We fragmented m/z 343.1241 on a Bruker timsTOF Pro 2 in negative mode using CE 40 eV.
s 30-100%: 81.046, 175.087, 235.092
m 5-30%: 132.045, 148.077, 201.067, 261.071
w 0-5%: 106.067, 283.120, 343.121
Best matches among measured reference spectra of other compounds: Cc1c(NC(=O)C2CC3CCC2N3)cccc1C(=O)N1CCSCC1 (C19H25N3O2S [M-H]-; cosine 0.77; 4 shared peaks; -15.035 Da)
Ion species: [M-H]-
Calc. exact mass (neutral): 344.1307
MolecularFormula: C17H20N4O2S
PRECURSOR_FORMULA: C17H19N4O2S-
Suggested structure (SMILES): Cc1ccc(C(=O)N2CCSCC2)cc1NC(=O)c1cnn(C)c1
